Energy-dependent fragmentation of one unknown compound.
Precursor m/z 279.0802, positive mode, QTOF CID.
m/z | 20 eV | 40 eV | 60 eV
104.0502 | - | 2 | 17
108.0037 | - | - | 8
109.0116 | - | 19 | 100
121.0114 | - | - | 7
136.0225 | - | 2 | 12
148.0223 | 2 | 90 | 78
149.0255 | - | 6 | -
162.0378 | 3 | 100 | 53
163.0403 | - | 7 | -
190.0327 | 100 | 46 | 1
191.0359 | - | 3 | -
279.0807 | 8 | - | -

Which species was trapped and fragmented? [M+H]+. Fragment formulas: 190.0327 C10H8NOS+, 162.0378 C9H8NS+, 148.0223 C8H6NS+, 136.0225 C7H6NS+. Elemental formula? C13H14N2O3S. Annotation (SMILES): COC(=O)CNC(=O)CCc1nc2ccccc2s1.
